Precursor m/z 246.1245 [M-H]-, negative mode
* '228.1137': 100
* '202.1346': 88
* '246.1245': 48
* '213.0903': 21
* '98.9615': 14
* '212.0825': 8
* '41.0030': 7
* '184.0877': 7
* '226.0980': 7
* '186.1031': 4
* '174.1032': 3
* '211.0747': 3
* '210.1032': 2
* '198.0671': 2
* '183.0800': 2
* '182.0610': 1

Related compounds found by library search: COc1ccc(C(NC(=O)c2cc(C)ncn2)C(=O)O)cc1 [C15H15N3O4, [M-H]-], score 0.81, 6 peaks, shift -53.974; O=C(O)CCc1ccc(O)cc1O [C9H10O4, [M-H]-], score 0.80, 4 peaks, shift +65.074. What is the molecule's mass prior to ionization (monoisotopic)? 247.1321. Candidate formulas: C13H17N3O2 (-1.2 ppm), C8H18ClN7 (+2.2 ppm), C8H17F4N3O (+4.1 ppm). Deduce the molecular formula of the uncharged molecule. C13H17N3O2. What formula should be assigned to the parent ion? C13H16N3O2-. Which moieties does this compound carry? carboxylic acid, pyridine, pyrazole. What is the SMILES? Cc1nc2c(c(C)nn2C)c(C)c1CCC(=O)O. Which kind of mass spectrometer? Orbitrap ID-X, MSn scans merged into one pseudo-MS2. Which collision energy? merged NCE 20/30/40/60.
